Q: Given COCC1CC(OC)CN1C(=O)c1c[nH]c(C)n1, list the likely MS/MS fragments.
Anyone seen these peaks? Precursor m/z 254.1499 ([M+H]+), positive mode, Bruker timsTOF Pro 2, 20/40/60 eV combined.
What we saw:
71.0491(20)
80.0492(41)
81.0446(172)
82.0651(169)
109.0399(1000)
114.0917(286)
146.1180(553)
182.0922(21)
190.0969(21)
222.1241(289)
254.1503(350)
Collision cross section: 155.7
